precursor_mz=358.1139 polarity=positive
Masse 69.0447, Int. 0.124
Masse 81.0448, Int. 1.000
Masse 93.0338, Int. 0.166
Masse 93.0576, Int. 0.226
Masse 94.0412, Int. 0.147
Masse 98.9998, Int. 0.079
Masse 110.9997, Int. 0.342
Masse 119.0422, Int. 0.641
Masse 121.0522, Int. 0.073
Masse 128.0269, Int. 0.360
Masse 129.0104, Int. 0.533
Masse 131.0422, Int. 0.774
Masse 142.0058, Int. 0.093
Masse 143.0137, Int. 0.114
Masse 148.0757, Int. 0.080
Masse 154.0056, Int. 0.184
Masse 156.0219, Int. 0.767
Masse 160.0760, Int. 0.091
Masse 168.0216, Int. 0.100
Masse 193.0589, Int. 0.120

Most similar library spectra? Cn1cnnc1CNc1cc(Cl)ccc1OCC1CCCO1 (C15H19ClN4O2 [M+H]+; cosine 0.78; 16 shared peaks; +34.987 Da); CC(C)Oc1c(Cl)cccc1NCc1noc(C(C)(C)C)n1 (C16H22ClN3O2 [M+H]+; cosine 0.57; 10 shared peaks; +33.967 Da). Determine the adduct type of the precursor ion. [M+H]+. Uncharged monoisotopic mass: 357.1056. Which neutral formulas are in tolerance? C16H18ClF2N3O2 (+3.0 ppm), C9H15ClF3N9O (+7.3 ppm), C14H26ClFNO2PS (-7.9 ppm), C14H12FN9O2 (-8.9 ppm); 91 CHNOPSFCl formulas within 10 ppm. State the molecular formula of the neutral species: C16H18ClF2N3O2. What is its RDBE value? 8. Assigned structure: FC(F)n1ccnc1CNc1cc(Cl)ccc1OCC1CCCO1. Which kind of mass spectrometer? Bruker timsTOF Pro 2. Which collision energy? 60 eV. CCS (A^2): 175.5.
